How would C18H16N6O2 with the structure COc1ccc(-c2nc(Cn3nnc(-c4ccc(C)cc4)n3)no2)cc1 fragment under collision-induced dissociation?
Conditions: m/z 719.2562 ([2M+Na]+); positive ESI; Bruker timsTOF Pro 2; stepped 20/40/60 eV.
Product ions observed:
371.124 ... 100 C18H16N6NaO2+; 198.053 ... 6
145.076 ... 3 C9H9N2+; 140.047 ... 3
